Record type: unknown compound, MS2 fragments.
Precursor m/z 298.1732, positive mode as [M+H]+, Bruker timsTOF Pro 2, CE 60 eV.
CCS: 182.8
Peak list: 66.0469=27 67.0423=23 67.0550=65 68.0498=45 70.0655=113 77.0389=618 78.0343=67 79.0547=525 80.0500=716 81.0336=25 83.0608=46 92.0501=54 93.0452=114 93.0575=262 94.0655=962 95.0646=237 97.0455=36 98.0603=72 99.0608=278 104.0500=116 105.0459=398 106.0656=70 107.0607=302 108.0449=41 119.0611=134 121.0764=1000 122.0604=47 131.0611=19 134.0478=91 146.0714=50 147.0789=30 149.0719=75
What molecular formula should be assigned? C15H21F2N3O
Predicted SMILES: CN(C(=O)C1CC1c1cnn(C)c1)C1CCC(F)(F)CC1
